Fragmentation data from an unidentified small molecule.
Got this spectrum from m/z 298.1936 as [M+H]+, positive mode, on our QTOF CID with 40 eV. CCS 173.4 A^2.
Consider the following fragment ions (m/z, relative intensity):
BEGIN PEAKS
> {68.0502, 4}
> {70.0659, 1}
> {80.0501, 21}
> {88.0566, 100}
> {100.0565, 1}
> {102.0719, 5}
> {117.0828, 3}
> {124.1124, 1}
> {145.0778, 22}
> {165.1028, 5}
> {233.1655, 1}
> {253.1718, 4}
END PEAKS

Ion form [M+H]+; neutral M computed as 298.1936 - 1.0073 = 297.1863.
My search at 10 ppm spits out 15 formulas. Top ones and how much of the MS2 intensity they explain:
C8H24FN9S +1.3 ppm, 85%
C13H29FNO3P -2.0 ppm, 84%
C15H24FN3O2 +3.6 ppm, 100%
C10H25ClFN7 +6.5 ppm, 81%
C8H21F2N9O +8.8 ppm, 87%
Fragment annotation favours C15H24FN3O2, with a +3.6 ppm error and RDBE of 5.
Fragment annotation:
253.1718 C14H22FN2O+, loss of formamide (or NH3 + CO) (CH3NO)
165.1028 C9H13N2O+, loss of C6H12FNO
145.0778 C6H10FN2O+, loss of C9H15NO
102.0719 C5H9FN+, loss of C10H16N2O2
88.0566 C4H7FN+, loss of C11H18N2O2
68.0502 C4H6N+, loss of C11H19FN2O2
Structural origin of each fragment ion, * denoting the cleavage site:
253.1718 *C1CC(F)CN1CC(=O)N(C1CCCC1)C1CC1
145.0778 *CN1CC(F)CC1C(N)=O
102.0719 *CN1CC(F)CC1*
88.0566 *C1CC(F)CN1*
Solution: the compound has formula C15H24FN3O2 and SMILES NC(=O)C1CC(F)CN1CC(=O)N(C1CCCC1)C1CC1.
